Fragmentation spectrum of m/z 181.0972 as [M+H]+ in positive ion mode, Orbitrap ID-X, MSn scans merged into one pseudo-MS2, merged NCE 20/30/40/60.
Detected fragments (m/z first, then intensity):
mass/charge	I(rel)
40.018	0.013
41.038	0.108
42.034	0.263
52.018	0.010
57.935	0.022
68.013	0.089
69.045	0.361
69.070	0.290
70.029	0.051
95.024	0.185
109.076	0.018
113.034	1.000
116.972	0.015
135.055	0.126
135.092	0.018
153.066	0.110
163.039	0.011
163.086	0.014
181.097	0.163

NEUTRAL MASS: 180.0899
FRAGMENTS: 135.055 C7H7N2O+, 113.034 C4H5N2O2+, 95.024 C4H3N2O+, 69.070 C5H9+, 69.045 C3H5N2+
FORMULA: C9H12N2O2
GROUPS: carboxylic acid, pyrazole
SMILES: O=C(O)c1cnn(C2CCCC2)c1
